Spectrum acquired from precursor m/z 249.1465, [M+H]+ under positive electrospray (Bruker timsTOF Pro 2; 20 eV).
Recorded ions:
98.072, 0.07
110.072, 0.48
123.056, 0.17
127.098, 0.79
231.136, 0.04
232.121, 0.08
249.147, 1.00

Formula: C11H16N6O
Name: N-[(4,5-dimethyl-4H-1,2,4-triazol-3-yl)methyl]-3-ethyl-1H-pyrazole-5-carboxamide
Smiles: CCc1cc(C(=O)NCc2nnc(C)n2C)[nH]n1
